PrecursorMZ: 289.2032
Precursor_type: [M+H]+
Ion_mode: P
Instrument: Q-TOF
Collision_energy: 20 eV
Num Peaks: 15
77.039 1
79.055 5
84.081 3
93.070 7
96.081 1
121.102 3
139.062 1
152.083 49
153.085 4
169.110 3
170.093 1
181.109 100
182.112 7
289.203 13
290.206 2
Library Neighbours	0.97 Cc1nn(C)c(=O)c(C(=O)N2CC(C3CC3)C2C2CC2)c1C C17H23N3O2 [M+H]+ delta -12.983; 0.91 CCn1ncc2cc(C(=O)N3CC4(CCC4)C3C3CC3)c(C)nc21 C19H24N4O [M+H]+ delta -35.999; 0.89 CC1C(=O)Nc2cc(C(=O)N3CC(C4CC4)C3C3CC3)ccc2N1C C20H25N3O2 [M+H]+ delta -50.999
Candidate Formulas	C16H24N4O (+3.2 ppm), C15H28O5 (+7.8 ppm), C9H21FN10 (+8.5 ppm); 9 CHNOPSFCl formulas within 10 ppm
Formula	C16H24N4O
Fragments	181.109 C8H13N4O+, 152.083 C7H10N3O+, 121.102 C9H13+, 93.070 C7H9+, 79.055 C6H7+
Smiles	C1(C2CC2)C(C2CC2)CN1C(=O)c1nnn(C(C)C)c1C
Name	4-(2,3-dicyclopropylazetidine-1-carbonyl)-5-methyl-1-(propan-2-yl)-1H-1,2,3-triazole
